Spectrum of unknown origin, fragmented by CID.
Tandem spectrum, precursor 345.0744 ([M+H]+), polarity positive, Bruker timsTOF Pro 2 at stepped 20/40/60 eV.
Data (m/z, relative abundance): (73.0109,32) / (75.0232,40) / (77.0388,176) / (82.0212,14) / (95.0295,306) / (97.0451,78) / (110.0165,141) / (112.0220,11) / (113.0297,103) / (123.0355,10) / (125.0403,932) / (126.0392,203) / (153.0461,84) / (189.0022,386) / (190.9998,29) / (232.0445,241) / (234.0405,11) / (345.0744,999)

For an [M+H]+ ion, the uncharged species has mass 345.0744 - 1.0073 = 344.0671 Da.
Of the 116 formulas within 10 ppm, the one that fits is C14H17FN2O3S2 (+1.9 ppm, RDBE 7).
Observed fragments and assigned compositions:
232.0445 C9H11FNO3S+, loss of C5H7NS
189.0022 C7H6FO3S+, loss of C7H12N2S
125.0403 C7H6FO+, loss of C7H12N2O2S2
95.0295 C6H4F+, loss of C8H14N2O3S2
77.0388 C6H5+, loss of C8H13FN2O3S2; phenyl
Give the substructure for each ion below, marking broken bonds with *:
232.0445 *CN(C)S(=O)(=O)c1ccc(F)c(OC)c1
189.0022 *S(=O)(=O)c1ccc(F)c(OC)c1
125.0403 *c1ccc(F)c(OC)c1
95.0295 *c1ccc(F)c(*)c1
ID: COc1cc(S(=O)(=O)N(C)CCc2ncc(C)s2)ccc1F  FORMULA: C14H17FN2O3S2
Similar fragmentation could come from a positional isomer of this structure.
